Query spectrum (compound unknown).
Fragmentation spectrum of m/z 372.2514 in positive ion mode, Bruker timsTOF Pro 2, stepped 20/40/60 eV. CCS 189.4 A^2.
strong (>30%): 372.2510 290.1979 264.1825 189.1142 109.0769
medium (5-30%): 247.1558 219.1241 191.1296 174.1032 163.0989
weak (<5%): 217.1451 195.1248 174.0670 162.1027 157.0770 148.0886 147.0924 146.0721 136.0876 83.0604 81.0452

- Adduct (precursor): [M+H]+
- Which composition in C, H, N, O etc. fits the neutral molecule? C19H29N7O
- Identify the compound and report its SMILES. c1cn(C)c(C(C)NC2CCN(c3nc(C(=O)N(C)C)nc(C)c3C)C2)n1
